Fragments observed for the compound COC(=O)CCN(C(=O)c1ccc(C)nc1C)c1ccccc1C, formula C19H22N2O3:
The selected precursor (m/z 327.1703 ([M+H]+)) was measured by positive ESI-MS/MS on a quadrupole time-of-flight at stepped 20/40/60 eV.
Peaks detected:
**STRONG (over 30%)** 106.066 [C7H8N+] / 134.061 [C8H8NO+] / 327.171 [C19H23N2O3+]
**MEDIUM (5 to 30%)** 77.039 [C6H5+] / 79.055 [C6H7+] / 136.076 [C8H10NO+]
**WEAK (up to 5%)** 108.081 [C7H10N+] / 194.097 / 196.111 / 197.109 [C13H13N2+] / 211.123 [C14H15N2+] / 241.134 [C15H17N2O+]
